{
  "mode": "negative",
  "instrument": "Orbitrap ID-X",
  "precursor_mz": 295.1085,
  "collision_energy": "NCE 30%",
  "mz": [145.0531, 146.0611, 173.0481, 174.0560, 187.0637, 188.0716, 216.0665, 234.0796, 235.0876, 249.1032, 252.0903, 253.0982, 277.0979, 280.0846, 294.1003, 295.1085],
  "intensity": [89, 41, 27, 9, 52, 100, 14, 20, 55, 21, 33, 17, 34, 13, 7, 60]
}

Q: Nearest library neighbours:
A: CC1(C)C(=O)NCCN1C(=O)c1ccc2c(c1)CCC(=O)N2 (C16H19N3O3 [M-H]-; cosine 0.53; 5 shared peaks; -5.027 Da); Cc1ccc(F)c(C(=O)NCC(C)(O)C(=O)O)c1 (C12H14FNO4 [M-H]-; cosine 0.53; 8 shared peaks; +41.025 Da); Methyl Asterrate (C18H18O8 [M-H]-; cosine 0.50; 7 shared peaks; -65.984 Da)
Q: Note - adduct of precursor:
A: [M-H]-
Q: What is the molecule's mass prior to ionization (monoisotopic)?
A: 296.1161
Q: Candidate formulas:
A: C17H16N2O3 (-1.1 ppm), C9H18ClFN6O2 (-2.0 ppm), C10H22ClN4O2P (-3.8 ppm), C17H19ClF2 (+4.9 ppm), C14H17FN2O4 (-4.9 ppm); 19 CHNOPSFCl formulas within 5 ppm
Q: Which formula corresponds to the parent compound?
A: C17H16N2O3
Q: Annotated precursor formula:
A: C17H15N2O3-
Q: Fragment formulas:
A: 235.0876 C15H11N2O-, 188.0716 C11H10NO2-, 187.0637 C11H9NO2-, 146.0611 C9H8NO-, 145.0531 C9H7NO-
Q: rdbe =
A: 11
Q: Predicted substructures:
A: phenol, alcohol, benzene ring, pyridine
Q: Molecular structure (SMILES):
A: Cc1noc(C)c1-c1cc(O)cc(C(O)c2cccnc2)c1
Q: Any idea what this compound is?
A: OXFBD04
